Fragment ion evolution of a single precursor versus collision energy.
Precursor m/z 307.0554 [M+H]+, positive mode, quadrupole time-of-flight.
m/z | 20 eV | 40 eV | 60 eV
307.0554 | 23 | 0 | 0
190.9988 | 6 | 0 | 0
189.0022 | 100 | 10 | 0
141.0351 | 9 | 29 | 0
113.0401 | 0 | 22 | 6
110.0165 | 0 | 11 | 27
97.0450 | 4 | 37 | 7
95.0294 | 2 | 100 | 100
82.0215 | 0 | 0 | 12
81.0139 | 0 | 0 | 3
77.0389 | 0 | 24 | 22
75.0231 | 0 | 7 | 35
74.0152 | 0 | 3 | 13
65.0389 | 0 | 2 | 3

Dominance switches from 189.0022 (C7H6FO3S+) to 95.0294 (C6H4F+) across the collision energy range.
Fragments: 189.0022 C7H6FO3S+, 113.0401 C6H6FO+, 110.0165 C6H3FO+, 97.0450 C6H6F+, 95.0294 C6H4F+, 82.0215 C5H3F+, 77.0389 C6H5+, 75.0231 C6H3+
Formula: C14H11FN2O3S
Smiles: c12ccccc1n(S(=O)(=O)c1ccc(F)cc1OC)cn2
